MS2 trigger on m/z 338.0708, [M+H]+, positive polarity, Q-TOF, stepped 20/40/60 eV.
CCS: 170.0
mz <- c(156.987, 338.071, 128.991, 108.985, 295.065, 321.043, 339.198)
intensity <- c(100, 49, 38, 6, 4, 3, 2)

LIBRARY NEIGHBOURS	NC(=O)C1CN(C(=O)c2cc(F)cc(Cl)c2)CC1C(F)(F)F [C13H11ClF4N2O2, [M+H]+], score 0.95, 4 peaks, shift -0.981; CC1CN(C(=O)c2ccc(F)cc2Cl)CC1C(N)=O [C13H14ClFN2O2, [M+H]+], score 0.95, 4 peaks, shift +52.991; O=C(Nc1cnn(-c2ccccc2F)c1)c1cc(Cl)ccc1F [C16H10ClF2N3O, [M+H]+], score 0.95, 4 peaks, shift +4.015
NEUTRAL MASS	337.0629
FORMULA	C15H13ClFN3O3
GROUPS	amide, benzene ring, pyrrolidine, pyrimidine, aryl fluoride, aryl chloride
SMILES	O=C(c1cc(F)ccc1Cl)N1CCC(c2cc(=O)[nH]c(=O)[nH]2)C1
